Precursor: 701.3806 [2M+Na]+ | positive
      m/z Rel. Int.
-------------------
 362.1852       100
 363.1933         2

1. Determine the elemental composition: C20H25N3O2
2. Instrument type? Bruker timsTOF Pro 2
3. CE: 60 eV
4. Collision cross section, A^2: 259.8
